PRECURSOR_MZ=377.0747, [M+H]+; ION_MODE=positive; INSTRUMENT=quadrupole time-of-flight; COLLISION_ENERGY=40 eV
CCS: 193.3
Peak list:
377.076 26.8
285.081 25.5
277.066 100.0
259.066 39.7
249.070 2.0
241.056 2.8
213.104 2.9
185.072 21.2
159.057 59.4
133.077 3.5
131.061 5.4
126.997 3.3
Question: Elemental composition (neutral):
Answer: C16H16N4O3S2
Question: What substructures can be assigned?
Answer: amide, benzene ring, imidazole, thiazole
Question: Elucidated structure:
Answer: c1csc(NC(=O)c2ccc3c(c2)nc(C)n3C2CCS(=O)(=O)C2)n1
